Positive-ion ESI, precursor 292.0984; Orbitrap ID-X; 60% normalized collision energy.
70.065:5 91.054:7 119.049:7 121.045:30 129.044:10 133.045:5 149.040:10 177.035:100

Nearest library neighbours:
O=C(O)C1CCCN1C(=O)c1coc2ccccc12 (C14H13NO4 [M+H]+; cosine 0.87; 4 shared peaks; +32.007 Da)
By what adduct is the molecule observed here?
[M+H]+
Formula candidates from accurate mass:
C15H14FNO4 (+1.5 ppm), C13H16F3NOS (+2.2 ppm), C12H15F2NO5 (-2.4 ppm), C16H10FN5 (-3.1 ppm); 16 CHNOPSFCl formulas within 5 ppm
So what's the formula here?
C15H14FNO4
Identify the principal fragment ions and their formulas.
177.035 C10H6FO2+, 149.040 C9H6FO+, 133.045 C9H6F+, 121.045 C8H6F+, 70.065 C4H8N+
Proposed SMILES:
Cc1c(C(=O)N2CCCC2C(=O)O)oc2c(F)cccc12
